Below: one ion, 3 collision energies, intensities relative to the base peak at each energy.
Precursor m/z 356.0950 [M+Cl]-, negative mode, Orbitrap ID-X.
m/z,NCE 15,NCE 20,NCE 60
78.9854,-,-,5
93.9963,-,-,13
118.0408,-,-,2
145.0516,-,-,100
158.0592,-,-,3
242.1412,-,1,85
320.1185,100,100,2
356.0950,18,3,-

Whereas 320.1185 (C14H18N5O2S-) is the most intense fragment under gentle conditions, 145.0516 (C7H5N4-) prevails under harsh ones.
Q: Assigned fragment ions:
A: 320.1185 C14H18N5O2S-, 242.1412 C13H16N5-, 145.0516 C7H5N4-, 93.9963 CH4NO2S-
Q: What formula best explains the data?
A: C14H19N5O2S
Q: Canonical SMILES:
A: n1ccc2c(NCC3CCN(S(C)(=O)=O)CC3)ncnc2c1
